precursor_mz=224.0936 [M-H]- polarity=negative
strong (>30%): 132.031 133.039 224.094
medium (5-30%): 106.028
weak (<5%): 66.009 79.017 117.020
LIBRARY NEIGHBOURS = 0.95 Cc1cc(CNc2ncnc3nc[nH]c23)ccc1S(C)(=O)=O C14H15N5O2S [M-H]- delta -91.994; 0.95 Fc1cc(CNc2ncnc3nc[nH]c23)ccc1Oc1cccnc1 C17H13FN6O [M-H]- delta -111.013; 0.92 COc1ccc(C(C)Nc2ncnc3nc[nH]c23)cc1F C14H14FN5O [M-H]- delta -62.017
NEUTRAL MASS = 225.1014
FORMULA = C12H11N5
FRAGMENTS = 133.039 C5H3N5-; 132.031 C5H2N5-; 117.020 C5HN4-
NAME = 6-Benzylaminopurine
SMILES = c1ccc(CNc2ncnc3nc[nH]c23)cc1
INSTRUMENT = Orbitrap ID-X
COLLISION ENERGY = merged NCE 20/45/60
